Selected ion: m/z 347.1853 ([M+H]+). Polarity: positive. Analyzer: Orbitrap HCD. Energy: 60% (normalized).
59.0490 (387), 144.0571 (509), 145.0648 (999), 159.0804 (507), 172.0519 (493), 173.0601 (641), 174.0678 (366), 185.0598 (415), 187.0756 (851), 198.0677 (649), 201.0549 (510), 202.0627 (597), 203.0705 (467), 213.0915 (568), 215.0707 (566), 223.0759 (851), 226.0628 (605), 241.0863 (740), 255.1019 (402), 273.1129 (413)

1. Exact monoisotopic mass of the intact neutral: 346.1780
2. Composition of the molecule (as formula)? C20H26O5
3. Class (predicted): Coumarins and derivatives
4. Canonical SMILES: C=CC(C)(C)c1cc2cc(CC(O)C(C)(C)O)c(OC)cc2oc1=O
5. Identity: Swietenocoumarin I
